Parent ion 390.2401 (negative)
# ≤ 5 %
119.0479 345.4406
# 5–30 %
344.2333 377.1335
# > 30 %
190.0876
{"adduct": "[M+HCOO]-", "formula": "C20H31N3O2", "name": "N-[4-(4-hydroxyphenyl)butan-2-yl]-6-methyl-decahydro-1,6-naphthyridine-1-carboxamide", "smiles": "CC(CCc1ccc(O)cc1)NC(=O)N1CCCC2CN(C)CCC21", "instrument": "Bruker timsTOF Pro 2", "collision_energy": "40 eV", "ccs": "237.1"}
